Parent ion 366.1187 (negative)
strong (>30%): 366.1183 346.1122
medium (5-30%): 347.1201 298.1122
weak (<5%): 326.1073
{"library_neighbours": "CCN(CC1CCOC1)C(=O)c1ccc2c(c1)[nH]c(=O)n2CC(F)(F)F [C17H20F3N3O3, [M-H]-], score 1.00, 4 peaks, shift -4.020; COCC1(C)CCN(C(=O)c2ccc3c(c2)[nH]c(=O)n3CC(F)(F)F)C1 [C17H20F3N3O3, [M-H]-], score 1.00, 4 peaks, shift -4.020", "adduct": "[M-H]-", "formula": "C16H16F3N5O2", "precursor_ion": "C16H15F3N5O2-", "fragments": "347.1201 C16H15F2N5O2-, 346.1122 C16H14F2N5O2-", "neutral_losses": "FH (hydrogen fluoride) to 346.1122", "smiles": "c1cc(C(=O)NC(C)c2cnn(C)c2)cc2[nH]c(=O)n(CC(F)(F)F)c12", "instrument": "Bruker timsTOF Pro 2", "collision_energy": "20 eV", "ccs": "190.7"}
